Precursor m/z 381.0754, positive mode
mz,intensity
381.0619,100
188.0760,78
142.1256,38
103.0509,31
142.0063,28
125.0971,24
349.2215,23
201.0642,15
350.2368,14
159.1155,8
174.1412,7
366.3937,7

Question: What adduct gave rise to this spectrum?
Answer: [M+H]+
Question: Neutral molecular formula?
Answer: C14H18F2N2O4S2
Question: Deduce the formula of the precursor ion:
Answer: C14H19F2N2O4S2+
Question: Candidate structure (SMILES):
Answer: O=S(=O)(NC1CCCN(S(=O)(=O)C2CC2)C1)c1c(F)cccc1F
Question: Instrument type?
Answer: Bruker timsTOF Pro 2
Question: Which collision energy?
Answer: 20/40/60 eV combined
Question: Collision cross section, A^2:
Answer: 183.4
